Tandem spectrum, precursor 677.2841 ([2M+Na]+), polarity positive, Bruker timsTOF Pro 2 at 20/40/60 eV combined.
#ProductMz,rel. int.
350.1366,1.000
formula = C19H21NO4
precursor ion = C38H42N2NaO8+
fragments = 350.1366 C19H21NNaO4+
rdbe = 10
